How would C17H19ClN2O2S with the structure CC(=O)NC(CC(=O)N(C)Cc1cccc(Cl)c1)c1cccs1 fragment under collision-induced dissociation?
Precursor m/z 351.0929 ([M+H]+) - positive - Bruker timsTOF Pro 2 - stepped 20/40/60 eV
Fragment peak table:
strong (>30%): 125.0155
medium (5-30%): 137.0060 154.0409
weak (<5%): 89.0393 99.0003 112.0221 156.0583 182.0365 292.0558
